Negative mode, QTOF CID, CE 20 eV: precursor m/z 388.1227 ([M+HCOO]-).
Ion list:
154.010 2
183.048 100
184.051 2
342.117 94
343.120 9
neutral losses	CH2O2 (formic acid from the adduct) to 342.117
formula	C19H21NO3S
smiles	CCS(=O)(=O)c1cccc(CC(=O)NC2CCc3ccccc32)c1
